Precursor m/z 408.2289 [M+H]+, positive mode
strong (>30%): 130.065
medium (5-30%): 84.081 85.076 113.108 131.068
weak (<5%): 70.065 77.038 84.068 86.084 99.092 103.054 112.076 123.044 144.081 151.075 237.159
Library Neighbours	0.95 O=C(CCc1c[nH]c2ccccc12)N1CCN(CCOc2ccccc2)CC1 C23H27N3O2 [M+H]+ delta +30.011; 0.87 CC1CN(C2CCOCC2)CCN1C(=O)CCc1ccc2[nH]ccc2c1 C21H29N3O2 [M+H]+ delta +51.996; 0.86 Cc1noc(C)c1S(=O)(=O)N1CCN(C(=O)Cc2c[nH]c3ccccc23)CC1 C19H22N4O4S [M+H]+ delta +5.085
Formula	C24H29N3O3
Diagnostic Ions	130.065 = indolylmethyl (quinolinium), 77.038 = phenyl
Name	3-(1H-indol-3-yl)-1-{4-[2-(4-methoxyphenoxy)ethyl]piperazin-1-yl}propan-1-one
Smiles	c12ccccc1[nH]cc2CCC(=O)N1CCN(CCOc2ccc(OC)cc2)CC1
Instrument	Bruker timsTOF Pro 2
Collision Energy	60 eV
Ccs	200.8
